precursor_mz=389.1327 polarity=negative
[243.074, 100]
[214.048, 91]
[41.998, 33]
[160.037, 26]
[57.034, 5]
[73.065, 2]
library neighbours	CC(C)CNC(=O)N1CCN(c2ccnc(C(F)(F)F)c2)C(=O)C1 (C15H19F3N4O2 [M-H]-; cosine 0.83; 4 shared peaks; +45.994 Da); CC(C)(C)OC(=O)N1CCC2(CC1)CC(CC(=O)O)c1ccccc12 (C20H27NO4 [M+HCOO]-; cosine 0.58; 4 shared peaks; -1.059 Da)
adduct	[M+HCOO]-
neutral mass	344.1348
formula	C16H19F3N2O3
diagnostic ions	41.998 = cyanate
smiles	C(=O)(Nc1cccc(C(F)(F)F)c1)C1CN(C(=O)OC(C)(C)C)C1
instrument	Orbitrap ID-X
collision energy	NCE 60%
